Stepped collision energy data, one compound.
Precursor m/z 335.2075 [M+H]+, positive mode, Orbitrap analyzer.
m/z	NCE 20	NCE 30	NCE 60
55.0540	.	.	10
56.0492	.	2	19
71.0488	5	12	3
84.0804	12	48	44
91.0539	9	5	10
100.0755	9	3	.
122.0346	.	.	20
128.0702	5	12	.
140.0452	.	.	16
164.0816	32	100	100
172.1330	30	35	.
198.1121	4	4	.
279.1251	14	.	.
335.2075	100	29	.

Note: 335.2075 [C17H27N4O3+] is the top peak at low CE, replaced by 164.0816 [C8H10N3O+] once the energy is high.
Question: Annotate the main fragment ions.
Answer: 172.1330 C9H18NO2+; 164.0816 C8H10N3O+; 128.0702 C6H10NO2+; 122.0346 C5H4N3O+; 91.0539 C7H7+; 84.0804 C5H10N+; 71.0488 C4H7O+; 56.0492 C3H6N+
Question: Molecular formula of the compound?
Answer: C17H26N4O3
Question: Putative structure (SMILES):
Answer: O=C(Nc1cc2n(n1)CCCC2)N1CCC(OC2CCOC2)CC1
